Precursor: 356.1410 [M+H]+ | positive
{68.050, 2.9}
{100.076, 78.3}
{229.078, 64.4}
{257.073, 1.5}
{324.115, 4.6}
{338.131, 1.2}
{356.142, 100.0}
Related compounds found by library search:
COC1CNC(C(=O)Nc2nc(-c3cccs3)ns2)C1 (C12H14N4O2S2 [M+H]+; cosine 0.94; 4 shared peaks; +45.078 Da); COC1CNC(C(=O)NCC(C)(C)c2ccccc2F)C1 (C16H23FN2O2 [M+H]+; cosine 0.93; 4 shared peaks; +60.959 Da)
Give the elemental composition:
C19H18FN3O3
Can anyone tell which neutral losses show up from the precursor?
CH4O (methanol) to 324.115
Functional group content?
amide; methoxy; secondary amine; benzene ring; pyrrolidine; aryl fluoride
Structure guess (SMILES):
O=C(Nc1ccc2nc(-c3ccc(F)cc3)oc2c1)C1CC(OC)CN1
Instrument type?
Bruker timsTOF Pro 2
Energy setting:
20 eV
CCS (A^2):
188.1
